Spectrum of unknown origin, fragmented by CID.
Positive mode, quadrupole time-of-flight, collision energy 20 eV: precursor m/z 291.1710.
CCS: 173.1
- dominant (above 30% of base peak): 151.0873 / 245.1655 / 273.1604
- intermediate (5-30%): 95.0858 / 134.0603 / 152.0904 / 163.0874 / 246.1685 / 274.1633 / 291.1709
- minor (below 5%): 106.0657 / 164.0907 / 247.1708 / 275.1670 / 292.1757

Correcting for [M+H]+, the parent compound comes out at 291.1710 - 1.0073 = 290.1637 Da.
Candidates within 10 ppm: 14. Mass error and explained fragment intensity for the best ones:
C9H22N8OS 0.0 ppm, 55%
C16H22N2O3 +2.3 ppm, 86%
C10H23N6O2P +5.9 ppm, 38%
C9H19FN8O2 +7.7 ppm, 39%
Result: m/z 245.1655 explained (C15H21N2O+, C16H22N2O3); not explained (C9H22N8OS).
Final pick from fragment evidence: C16H22N2O3, at +2.3 ppm, RDBE 7.
Consistent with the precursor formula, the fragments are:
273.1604 C16H21N2O2+, loss of water (H2O)
245.1655 C15H21N2O+, loss of formic acid (or H2O + CO) (CH2O2)
163.0874 C9H11N2O+, loss of C7H12O2
151.0873 C8H11N2O+, loss of C8H12O2
134.0603 C8H8NO+, loss of C8H15NO2
95.0858 C7H11+, loss of C9H12N2O3
Answer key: 1-{[(4-ethylpyridin-2-yl)formamido]methyl}cyclohexane-1-carboxylic acid (C16H22N2O3); SMILES CCc1ccnc(C(=O)NCC2(C(=O)O)CCCCC2)c1
